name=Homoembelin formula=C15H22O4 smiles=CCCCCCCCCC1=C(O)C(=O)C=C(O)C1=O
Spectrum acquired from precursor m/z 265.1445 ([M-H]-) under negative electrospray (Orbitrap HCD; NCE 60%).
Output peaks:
#Mass,Intensity
124.0159,100
96.0210,68
152.0107,60
123.0081,31
237.1487,30
265.1435,21
95.0132,16
166.0263,16
165.0185,14
111.0081,11
41.0028,9
167.1433,7
